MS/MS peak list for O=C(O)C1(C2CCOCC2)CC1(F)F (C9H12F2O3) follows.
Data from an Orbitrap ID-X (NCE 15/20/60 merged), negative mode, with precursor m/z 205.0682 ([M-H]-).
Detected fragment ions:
63.0235 -> 8 | 65.0391 -> 5 | 91.0548 -> 16 | 93.0340 -> 3 | 106.0419 -> 4 | 119.0497 -> 2 | 121.0654 -> 23 | 141.0716 -> 17 | 205.0676 -> 100
